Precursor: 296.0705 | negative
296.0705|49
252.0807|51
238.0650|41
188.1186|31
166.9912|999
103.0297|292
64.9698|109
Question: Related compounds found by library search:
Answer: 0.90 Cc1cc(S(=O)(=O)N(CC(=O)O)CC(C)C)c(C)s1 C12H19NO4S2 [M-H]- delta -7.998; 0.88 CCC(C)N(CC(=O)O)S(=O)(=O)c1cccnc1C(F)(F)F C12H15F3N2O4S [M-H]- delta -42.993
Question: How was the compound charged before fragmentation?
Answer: [M-H]-
Question: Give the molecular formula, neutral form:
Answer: C12H15N3O4S
Question: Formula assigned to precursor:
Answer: C12H14N3O4S-
Question: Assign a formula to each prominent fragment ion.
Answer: 166.9912 C6H3N2O2S-; 103.0297 C6H3N2-; 64.9698 HO2S-
Question: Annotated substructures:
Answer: carboxylic acid; nitrile; sulfonamide; pyridine
Question: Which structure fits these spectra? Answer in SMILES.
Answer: CC(C)CN(CC(=O)O)S(=O)(=O)c1cncc(C#N)c1
Question: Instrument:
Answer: Orbitrap ID-X
Question: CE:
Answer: NCE 20%
